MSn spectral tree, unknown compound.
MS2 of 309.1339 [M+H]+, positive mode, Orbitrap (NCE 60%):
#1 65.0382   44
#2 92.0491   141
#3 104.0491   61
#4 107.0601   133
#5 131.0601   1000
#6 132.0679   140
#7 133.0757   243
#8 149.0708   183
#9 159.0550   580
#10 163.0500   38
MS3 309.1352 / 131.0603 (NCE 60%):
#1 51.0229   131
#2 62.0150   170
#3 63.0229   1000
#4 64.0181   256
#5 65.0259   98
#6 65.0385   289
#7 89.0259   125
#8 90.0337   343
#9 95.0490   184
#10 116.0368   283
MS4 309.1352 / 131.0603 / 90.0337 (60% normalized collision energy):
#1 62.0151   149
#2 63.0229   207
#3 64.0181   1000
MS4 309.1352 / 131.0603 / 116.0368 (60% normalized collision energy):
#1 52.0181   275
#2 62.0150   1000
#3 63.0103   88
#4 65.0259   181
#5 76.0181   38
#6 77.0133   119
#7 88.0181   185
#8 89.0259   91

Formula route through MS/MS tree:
C17H17N4O2+, minus C9H10N2O2 gives C8H7N2+, minus C2H3N gives C6H4N+
C17H17N4O2+, minus C9H10N2O2 gives C8H7N2+, minus CH3 gives C7H4N2+
Formula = C17H16N4O2
Smiles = CC(=O)Nc1ccc(NC(=O)c2cccc3ncn(C)c23)cc1
